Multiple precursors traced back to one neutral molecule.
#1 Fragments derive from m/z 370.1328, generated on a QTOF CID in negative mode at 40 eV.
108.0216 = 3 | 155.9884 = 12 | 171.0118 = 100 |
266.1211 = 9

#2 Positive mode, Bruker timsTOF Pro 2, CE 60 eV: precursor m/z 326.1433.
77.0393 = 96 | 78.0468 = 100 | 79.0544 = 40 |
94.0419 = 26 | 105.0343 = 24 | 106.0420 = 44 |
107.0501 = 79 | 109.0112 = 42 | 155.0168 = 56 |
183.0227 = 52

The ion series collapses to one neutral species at 325.1346 from 370.1328 as [M+HCOO]-, 325.1360 from 326.1433 as [M+H]+.
formula	C16H23NO4S
fragments	from the [M+H]+ precursor, 155.0168 C7H7O2S+; 107.0501 C7H7O+; 106.0420 C7H6O+; 78.0468 C6H6+; 77.0393 C6H5+
smiles	CS(=O)(=O)c1ccc(OCC(=O)NC2CCCCCC2)cc1
